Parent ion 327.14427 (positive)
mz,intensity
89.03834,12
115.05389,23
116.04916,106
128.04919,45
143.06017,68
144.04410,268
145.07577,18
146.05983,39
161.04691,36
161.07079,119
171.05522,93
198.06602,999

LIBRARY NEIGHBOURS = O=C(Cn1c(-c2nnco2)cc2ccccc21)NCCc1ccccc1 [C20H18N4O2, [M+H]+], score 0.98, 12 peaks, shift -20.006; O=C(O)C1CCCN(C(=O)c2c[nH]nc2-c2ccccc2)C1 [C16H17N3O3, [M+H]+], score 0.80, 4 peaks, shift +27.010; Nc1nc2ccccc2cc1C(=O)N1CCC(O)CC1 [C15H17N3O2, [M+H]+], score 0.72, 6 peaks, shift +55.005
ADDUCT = [M+H]+
CANDIDATE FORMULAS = C11H19N8O2P (+0.4 ppm), C9H19F5N4O3 (-2.3 ppm), C17H18N4O3 (-2.8 ppm); 25 CHNOPSFCl formulas within 5 ppm
FORMULA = C17H18N4O3
PRECURSOR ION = C17H19N4O3+
GROUPS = amide; benzene ring; indole
SMILES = O=C(Cn1c(-c2nnco2)cc2ccccc21)NCC1CCCO1
INSTRUMENT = Orbitrap ID-X
COLLISION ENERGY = 60% (normalized)
